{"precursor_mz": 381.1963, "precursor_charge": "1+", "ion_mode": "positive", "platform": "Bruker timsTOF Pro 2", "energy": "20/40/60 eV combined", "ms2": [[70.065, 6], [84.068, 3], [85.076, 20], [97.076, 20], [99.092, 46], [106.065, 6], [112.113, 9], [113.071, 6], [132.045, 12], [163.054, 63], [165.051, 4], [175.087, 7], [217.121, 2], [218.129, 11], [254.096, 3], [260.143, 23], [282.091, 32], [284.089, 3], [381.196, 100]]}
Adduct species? [M+H]+. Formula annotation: C18H28N4O3S. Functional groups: amide, tertiary amine, sulfonamide, benzene ring, piperazine. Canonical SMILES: O=C(CN1CCN(S(=O)(=O)N2CCCCCC2)CC1)Nc1ccccc1. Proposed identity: 2-[4-(azepane-1-sulfonyl)piperazin-1-yl]-N-phenylacetamide.
